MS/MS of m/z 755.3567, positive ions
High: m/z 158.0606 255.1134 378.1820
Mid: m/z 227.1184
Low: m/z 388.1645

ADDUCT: [2M+H]+
NEUTRAL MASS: 377.1739
FORMULA: C22H23N3O3
FRAGMENTS: 378.1820 C22H24N3O3+; 255.1134 C15H15N2O2+; 227.1184 C14H15N2O+; 158.0606 C10H8NO+
SMILES: COc1ccc(NC(=O)C2CCCN2C(=O)c2cn(C)c3ccccc23)cc1
INSTRUMENT: Bruker timsTOF Pro 2
COLLISION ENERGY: stepped 20/40/60 eV
CCS: 266.7
